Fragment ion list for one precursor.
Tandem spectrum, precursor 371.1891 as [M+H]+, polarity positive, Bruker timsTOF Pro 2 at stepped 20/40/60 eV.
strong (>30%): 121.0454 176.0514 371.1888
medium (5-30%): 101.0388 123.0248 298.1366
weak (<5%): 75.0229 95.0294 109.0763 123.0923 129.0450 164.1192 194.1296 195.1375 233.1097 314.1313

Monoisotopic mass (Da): 370.1805. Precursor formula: C20H24FN4O2+. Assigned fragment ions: 298.1366 C17H17FN3O+, 176.0514 C10H7FNO+. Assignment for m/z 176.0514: C10H7FNO+. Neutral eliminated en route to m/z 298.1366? C3H7NO. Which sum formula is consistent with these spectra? C20H23FN4O2. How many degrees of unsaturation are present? 11. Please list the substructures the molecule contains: tertiary amine, benzene ring, morpholine, pyrazole, aryl fluoride. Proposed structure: Cc1nn(Cc2ncc(-c3ccc(F)cc3)o2)c(C)c1C1COCCN1C.
